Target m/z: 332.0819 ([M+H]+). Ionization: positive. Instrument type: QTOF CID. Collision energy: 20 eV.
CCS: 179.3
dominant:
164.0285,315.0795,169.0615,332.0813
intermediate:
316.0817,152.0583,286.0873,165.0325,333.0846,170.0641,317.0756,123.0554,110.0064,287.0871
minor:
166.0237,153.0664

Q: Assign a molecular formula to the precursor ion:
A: C14H14N5O3S+
Q: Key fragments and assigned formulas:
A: 315.0795 C14H13N5O2S+; 286.0873 C14H14N4OS+; 169.0615 C7H9N2O3+; 164.0285 C7H6N3S+; 123.0554 C6H7N2O+
Q: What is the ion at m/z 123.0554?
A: C6H7N2O+
Q: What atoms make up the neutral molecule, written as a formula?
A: C14H13N5O3S
Q: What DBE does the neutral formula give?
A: 11
Q: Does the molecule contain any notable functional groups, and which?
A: methoxy; aniline nitrogen; nitro; benzene ring; thiophene
Q: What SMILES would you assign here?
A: s1cccc1-c1n[nH]c(CNc2ccc([N+](=O)[O-])c(OC)c2)n1
